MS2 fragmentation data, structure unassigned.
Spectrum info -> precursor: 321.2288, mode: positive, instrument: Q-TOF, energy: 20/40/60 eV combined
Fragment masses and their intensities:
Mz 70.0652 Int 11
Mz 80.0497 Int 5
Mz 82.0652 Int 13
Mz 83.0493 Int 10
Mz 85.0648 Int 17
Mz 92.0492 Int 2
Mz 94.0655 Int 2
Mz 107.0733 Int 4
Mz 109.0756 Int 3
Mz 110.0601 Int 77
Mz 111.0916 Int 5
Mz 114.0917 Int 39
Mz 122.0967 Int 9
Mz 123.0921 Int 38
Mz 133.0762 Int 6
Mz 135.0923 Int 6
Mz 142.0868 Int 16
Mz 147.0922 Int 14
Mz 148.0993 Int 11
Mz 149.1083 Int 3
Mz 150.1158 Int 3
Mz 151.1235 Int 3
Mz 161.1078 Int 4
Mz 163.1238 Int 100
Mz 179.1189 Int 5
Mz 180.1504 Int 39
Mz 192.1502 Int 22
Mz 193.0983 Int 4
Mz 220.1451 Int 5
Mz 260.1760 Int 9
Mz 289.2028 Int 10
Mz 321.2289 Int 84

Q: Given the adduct [M+H]+, what is the neutral mass? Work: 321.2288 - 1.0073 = 320.2215 Da.
13 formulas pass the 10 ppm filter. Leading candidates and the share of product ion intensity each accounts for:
C17H28N4O2 +0.9 ppm, 100%
C10H28N10S -1.2 ppm, 31%
C15H33N2O3P -4.2 ppm, 31%
C10H25FN10O +5.7 ppm, 68%
C13H24N10 +9.3 ppm, 64%
m/z 193.0983 is explained by C17H28N4O2 as C10H13N2O2+; no subformula of C10H25FN10O matches it.
Given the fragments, C17H28N4O2 is the most plausible formula (+0.9 ppm; RDBE 6).
Assigned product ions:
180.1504 C10H18N3+, loss of C7H11NO2
163.1238 C10H15N2+, loss of C7H14N2O2
123.0921 C7H11N2+, loss of C10H18N2O2
114.0917 C6H12NO+, loss of C11H17N3O
110.0601 C6H8NO+, loss of C11H21N3O
Which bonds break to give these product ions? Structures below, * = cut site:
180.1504 *N1CCCC1c1c(C)nn(C)c1C
163.1238 *CCCC(*)c1c(C)nn(C)c1C
123.0921 *C(*)c1c(C)nn(C)c1C
114.0917 *C1(OC)CCNCC1
Annotation: COC1(C(=O)N2CCCC2c2c(C)nn(C)c2C)CCNCC1, C17H28N4O2
